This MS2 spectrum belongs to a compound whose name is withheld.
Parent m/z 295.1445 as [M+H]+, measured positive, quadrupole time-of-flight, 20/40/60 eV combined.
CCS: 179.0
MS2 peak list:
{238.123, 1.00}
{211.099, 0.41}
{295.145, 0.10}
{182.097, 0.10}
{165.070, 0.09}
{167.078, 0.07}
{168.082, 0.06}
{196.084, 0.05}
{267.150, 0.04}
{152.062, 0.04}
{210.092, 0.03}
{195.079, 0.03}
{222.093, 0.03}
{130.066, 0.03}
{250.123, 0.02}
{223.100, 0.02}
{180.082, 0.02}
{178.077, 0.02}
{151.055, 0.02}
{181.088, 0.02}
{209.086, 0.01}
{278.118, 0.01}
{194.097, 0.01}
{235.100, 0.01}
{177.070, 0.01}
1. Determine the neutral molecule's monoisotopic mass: 294.1368
2. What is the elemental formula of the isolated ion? C18H19N2O2+
3. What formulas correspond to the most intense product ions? 267.150 C17H19N2O+; 238.123 C16H16NO+; 211.099 C14H13NO+; 210.092 C14H12NO+; 182.097 C13H12N+; 168.082 C12H10N+; 165.070 C13H9+; 152.062 C12H8+
4. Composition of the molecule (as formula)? C18H18N2O2
5. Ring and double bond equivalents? 11
6. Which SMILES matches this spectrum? O=C1NCCC1Nc1cccc(-c2ccc3c(c2)CCO3)c1
